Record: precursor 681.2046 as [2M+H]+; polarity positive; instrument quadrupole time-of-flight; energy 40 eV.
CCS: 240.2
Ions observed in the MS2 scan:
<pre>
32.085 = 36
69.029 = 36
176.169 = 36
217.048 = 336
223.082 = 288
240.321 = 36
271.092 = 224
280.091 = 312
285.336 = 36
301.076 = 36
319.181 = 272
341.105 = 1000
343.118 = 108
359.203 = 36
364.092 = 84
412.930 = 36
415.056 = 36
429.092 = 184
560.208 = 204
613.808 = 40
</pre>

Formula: C17H16N4O2S
Top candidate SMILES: C(c1ccc(C)cc1)c1nc(C(=O)NC2(c3ncon3)CC2)cs1
